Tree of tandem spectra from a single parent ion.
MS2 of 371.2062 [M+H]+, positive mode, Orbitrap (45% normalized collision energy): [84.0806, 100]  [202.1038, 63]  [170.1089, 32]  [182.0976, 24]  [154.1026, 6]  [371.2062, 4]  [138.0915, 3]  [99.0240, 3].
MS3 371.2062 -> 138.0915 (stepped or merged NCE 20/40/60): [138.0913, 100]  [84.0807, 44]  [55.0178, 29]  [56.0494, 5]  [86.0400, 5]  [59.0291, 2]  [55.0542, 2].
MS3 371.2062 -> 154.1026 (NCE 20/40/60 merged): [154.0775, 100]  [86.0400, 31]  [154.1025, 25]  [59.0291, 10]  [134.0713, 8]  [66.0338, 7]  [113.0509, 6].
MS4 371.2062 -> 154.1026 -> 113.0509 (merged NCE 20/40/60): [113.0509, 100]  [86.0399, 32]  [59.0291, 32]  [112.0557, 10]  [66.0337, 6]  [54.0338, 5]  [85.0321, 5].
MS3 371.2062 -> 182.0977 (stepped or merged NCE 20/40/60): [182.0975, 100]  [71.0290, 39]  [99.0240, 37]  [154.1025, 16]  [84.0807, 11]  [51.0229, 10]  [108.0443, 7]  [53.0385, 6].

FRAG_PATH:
C18H26F3N4O+ -(C10H14F3N3)-> C8H12NO+
C18H26F3N4O+ -(C9H13F2N3O)-> C9H13FN+
C18H26F3N4O+ -(C8H13F2N3)-> C10H13FNO+
Q: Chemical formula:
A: C18H25F3N4O
Q: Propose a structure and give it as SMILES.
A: CC(C)c1ncnc(N(C)C2CCCN(C(=O)C3CC(F)(F)C3)C2)c1F
